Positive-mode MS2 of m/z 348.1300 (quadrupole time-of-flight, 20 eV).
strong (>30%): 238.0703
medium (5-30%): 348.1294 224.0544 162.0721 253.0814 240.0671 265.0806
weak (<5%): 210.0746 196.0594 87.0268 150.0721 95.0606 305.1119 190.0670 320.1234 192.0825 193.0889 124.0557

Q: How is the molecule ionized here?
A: [M+H]+
Q: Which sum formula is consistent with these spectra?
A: C16H18FN5OS
Q: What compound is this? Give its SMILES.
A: C1CCN(c2cccc(F)c2)C(=O)C1SCc1nnnn1C1CC1
